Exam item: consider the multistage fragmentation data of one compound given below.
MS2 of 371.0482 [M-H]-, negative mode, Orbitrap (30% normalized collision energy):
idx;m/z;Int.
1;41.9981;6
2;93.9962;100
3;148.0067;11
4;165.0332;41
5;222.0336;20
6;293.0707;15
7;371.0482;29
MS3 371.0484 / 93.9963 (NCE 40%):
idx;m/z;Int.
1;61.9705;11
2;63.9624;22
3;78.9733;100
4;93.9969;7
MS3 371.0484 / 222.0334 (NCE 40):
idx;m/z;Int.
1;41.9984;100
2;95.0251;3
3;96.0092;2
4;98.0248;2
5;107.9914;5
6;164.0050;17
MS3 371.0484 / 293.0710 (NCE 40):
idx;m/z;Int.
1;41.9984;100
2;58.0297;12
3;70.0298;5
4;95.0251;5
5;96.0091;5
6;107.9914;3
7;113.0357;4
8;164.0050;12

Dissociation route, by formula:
C13H15N4O5S2-, minus C12H11N3O3S gives CH4NO2S-
C13H15N4O5S2-, minus C4H7NO3S gives C9H8N3O2S-
C13H15N4O5S2-, minus CH2O2S gives C12H13N4O3S-
{"formula": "C13H16N4O5S2", "smiles": "CS(=O)(=O)NC(=O)CCNC(=O)CCc1nc(-c2ccsc2)no1"}
